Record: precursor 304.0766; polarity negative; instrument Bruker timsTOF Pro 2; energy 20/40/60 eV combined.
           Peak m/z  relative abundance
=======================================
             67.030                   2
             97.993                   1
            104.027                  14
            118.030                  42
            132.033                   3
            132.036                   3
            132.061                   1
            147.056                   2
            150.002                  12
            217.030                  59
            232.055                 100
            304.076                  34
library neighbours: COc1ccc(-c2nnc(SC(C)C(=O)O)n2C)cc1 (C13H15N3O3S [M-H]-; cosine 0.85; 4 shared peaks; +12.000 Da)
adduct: [M-H]-
candidate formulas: C14H15N3O3S (+1.5 ppm), C11H13F2N3O5 (+5.1 ppm), C7H15F3N5O3P (-8.5 ppm), C12H14F3N3OS (+9.5 ppm); 53 CHNOPSFCl formulas within 10 ppm
formula: C14H15N3O3S
precursor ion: C14H14N3O3S-
smiles: COc1ccc(-c2nnc(N3CCCC3C(=O)O)s2)cc1
